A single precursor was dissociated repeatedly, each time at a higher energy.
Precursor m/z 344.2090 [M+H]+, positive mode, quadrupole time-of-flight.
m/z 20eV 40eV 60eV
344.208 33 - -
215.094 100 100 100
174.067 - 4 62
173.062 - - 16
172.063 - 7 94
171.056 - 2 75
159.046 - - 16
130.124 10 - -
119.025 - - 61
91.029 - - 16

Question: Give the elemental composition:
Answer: C18H25N5O2
Question: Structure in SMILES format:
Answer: CCC1(CO)CCCN1C(=O)Nc1ccc(-n2nc(C)cc2C)nc1
